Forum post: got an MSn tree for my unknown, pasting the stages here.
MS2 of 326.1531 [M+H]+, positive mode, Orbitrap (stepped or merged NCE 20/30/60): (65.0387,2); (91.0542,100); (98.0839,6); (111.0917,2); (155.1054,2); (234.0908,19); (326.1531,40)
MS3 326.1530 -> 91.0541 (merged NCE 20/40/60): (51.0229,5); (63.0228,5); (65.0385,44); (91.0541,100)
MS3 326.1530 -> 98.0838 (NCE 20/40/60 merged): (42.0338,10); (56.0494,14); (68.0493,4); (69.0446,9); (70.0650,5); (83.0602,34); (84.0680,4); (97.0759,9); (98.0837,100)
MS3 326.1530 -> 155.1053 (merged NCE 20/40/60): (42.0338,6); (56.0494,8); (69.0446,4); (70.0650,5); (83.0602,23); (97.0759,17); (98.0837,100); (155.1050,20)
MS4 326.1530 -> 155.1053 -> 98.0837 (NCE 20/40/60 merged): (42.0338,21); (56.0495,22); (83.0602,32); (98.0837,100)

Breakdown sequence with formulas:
C15H24N3O3S+ -(C8H17N3O3S)-> C7H7+
C15H24N3O3S+ -(C10H14NO3S)-> C5H10N2+
C15H24N3O3S+ -(C8H11O2S)-> C7H13N3O+ -(C2H3NO)-> C5H10N2+
{"formula": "C15H23N3O3S", "smiles": "C(C(=O)N1CCN(C)CC1)N(Cc1ccccc1)S(C)(=O)=O"}
